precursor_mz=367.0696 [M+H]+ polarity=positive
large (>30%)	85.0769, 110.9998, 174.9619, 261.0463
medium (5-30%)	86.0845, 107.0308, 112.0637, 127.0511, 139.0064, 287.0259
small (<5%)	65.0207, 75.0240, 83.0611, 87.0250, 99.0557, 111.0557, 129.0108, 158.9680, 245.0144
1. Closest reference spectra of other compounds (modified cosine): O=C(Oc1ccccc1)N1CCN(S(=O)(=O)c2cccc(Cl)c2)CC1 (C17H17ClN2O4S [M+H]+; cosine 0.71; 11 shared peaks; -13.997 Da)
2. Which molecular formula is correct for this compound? C14H17ClF2N2O3S
3. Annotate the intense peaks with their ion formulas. 261.0463 C10H14ClN2O2S+, 174.9619 C6H4ClO2S+, 110.9998 C6H4Cl+, 86.0845 C4H10N2+, 85.0769 C4H9N2+
4. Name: 1-[4-(3-chlorobenzenesulfonyl)piperazin-1-yl]-3,3-difluorobutan-1-one
5. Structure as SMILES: CC(F)(F)CC(=O)N1CCN(S(=O)(=O)c2cccc(Cl)c2)CC1
6. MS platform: Bruker timsTOF Pro 2
7. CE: 40 eV
8. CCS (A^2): 179.2
